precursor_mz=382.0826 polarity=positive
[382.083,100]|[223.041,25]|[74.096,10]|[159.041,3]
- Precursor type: [M+H]+
- Exact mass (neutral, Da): 381.0759
- Possible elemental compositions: C10H22F2N3O4PS2 (-1.1 ppm), C17H14F3N3O2S (-1.5 ppm), C12H17F6N3S2 (-3.9 ppm), C14H16Cl2F3N5 (+4.8 ppm); 82 CHNOPSFCl formulas within 5 ppm
- Which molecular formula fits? C17H14F3N3O2S
- Determine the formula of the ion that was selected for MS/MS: C17H15F3N3O2S+
- What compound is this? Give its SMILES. Cn1c(=O)c2c(SCc3cccc(C(F)(F)F)c3)ccnc2n(C)c1=O
- MS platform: Orbitrap ID-X
- Energy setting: NCE 20%
